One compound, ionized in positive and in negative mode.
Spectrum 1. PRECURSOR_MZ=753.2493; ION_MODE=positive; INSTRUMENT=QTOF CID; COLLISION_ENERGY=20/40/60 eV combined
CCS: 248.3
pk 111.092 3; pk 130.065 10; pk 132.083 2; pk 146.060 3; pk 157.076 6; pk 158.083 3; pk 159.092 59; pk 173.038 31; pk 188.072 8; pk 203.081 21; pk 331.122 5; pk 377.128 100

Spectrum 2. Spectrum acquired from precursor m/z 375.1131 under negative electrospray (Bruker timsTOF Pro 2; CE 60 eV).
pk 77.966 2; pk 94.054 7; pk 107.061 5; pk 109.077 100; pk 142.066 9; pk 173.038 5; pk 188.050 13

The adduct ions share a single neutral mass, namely 376.1210 from 753.2493 as [2M+H]+; 376.1204 from 375.1131 as [M-H]-.
- What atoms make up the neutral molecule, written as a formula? C17H20N4O4S
- Give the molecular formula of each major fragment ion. from the [M-H]- precursor, 188.050 C6H10N3O2S-, 173.038 C6H9N2O2S-, 109.077 C6H9N2-, 107.061 C6H7N2-, 94.054 C5H6N2-
- Propose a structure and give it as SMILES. O=S(=O)(NC(Cc1c[nH]c2ccccc12)C(=O)O)c1c(C)nn(C)c1C
- Compound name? 3-(1H-indol-3-yl)-2-(1,3,5-trimethyl-1H-pyrazole-4-sulfonamido)propanoic acid
